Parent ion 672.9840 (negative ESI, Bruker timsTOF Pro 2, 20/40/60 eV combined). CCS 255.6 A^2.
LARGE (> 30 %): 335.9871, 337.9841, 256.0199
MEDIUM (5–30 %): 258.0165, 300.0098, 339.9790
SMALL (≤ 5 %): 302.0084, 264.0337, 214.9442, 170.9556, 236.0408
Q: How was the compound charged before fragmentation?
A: [2M-H]-
Q: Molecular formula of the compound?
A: C12H13Cl2NO4S
Q: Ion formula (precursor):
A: C24H25Cl4N2O8S2-
Q: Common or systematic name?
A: 2-[1-(2,5-dichlorothiophen-3-yl)-N-(oxan-4-yl)formamido]acetic acid
Q: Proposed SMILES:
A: O=C(c1cc(Cl)sc1Cl)N(CC(=O)O)C1CCOCC1
